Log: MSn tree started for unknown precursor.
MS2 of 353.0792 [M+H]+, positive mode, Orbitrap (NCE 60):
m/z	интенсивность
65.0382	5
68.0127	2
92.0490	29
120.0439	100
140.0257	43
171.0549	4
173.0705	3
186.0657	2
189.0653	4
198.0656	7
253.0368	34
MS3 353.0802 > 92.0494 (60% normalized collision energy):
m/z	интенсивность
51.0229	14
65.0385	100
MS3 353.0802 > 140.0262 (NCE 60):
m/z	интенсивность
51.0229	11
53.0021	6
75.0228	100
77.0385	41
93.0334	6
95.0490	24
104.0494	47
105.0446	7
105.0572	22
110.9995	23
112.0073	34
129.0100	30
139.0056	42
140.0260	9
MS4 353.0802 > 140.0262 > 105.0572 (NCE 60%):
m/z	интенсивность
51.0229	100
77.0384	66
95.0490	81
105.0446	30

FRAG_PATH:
C18H14ClN4O2+ -(C12H8ClN3O2)-> C6H6N+
C18H14ClN4O2+ -(C11H7N3O2)-> C7H7ClN+ -(Cl)-> C7H7N+
{"formula": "C18H13ClN4O2", "smiles": "NC1=C(c2nc(=O)c3ccccc3[nH]2)C(=O)CN1c1ccc(Cl)cc1"}
